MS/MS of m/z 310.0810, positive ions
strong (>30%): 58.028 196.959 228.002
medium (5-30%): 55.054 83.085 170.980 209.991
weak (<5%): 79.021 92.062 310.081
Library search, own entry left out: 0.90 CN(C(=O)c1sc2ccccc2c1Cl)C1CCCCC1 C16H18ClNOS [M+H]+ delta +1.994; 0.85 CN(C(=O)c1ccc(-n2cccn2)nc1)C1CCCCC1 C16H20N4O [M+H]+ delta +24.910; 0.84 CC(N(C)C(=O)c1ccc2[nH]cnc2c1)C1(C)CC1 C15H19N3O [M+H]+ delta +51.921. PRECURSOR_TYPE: [M+H]+. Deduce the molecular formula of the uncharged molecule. C15H20BrNO. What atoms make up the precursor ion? C15H21BrNO+. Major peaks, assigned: 228.002 C9H11BrNO+, 196.959 C8H6BrO+, 83.085 C6H11+, 58.028 C2H4NO+, 55.054 C4H7+. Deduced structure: Cc1ccc(C(=O)N(C)C2CCCCC2)cc1Br. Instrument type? Orbitrap ID-X. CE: NCE 45.
